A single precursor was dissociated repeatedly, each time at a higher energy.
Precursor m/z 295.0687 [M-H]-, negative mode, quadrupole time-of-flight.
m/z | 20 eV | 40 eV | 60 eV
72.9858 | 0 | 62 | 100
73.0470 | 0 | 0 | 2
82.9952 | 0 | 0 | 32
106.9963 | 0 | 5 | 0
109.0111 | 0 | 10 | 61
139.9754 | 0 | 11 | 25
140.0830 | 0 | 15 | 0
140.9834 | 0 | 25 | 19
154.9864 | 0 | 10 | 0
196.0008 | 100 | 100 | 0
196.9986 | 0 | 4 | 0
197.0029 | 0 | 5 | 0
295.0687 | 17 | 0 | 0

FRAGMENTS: 196.0008 C7H6N3S2-; 82.9952 C4H3S-
FORMULA: C12H16N4OS2
NAME: 3-(butan-2-yl)-1-[3-(3-methylthiophen-2-yl)-1,2,4-thiadiazol-5-yl]urea
SMILES: c1(-c2sccc2C)nsc(NC(=O)NC(C)CC)n1
